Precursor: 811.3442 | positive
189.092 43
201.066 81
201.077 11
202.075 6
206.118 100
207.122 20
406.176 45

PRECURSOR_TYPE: [2M+H]+
What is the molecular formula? C23H23N3O4
Annotate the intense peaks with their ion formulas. 406.176 C23H24N3O4+; 206.118 C12H16NO2+; 201.066 C11H9N2O2+
Functional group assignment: amide; benzene ring; pyrrolidine; pyrimidine
SMILES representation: O=C(CCc1nc2ccccc2c(=O)[nH]1)N1CCCC1c1ccc2c(c1)OCCO2
Instrument: Bruker timsTOF Pro 2
CE: 60 eV
CCS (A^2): 270.1
